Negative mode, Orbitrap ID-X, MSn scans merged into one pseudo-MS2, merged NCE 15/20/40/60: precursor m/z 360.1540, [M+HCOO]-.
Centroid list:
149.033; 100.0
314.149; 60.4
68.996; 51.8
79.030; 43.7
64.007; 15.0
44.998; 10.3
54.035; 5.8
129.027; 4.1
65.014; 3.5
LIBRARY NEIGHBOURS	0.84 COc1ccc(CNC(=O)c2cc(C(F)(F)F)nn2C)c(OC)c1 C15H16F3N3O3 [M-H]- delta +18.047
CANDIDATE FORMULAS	C15H20F3N3O (-0.2 ppm), C13H25N5S2 (+2.1 ppm), C12H21F4N3O2 (-3.8 ppm), C11H27FN3O2PS (+3.9 ppm); 16 CHNOPSFCl formulas within 5 ppm
FORMULA	C15H20F3N3O
FRAGMENTS	314.149 C15H19F3N3O-; 149.033 C5H4F3N2-; 129.027 C5H3F2N2-; 79.030 C4H3N2-; 68.996 CF3-; 54.035 C3H4N-
GROUPS	amide; pyrazole; trifluoromethyl
SMILES	CC(NC(=O)c1cc(C(F)(F)F)nn1C)C1CC2CCC1C2
NAME	N-(1-bicyclo[2.2.1]hept-2-ylethyl)-1-methyl-3-(trifluoromethyl)-1H-pyrazole-5-carboxamide
